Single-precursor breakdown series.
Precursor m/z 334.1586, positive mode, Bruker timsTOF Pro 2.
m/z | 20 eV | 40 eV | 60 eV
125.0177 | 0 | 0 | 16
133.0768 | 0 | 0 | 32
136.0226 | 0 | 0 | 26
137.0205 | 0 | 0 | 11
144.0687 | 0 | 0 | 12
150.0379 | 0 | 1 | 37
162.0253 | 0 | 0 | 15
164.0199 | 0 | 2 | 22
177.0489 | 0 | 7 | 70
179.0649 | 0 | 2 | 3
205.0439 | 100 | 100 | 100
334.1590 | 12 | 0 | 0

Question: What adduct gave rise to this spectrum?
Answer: [M+H]+
Question: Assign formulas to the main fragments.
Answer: 205.0439 C10H9N2OS+, 177.0489 C9H9N2S+, 162.0253 C8H6N2S+, 144.0687 C9H8N2+, 133.0768 C8H9N2+
Question: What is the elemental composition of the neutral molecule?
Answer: C17H23N3O2S
Question: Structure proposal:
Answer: Cc1cc(C(=O)NC2CCCC2(C)CO)c(C)n1-c1nccs1
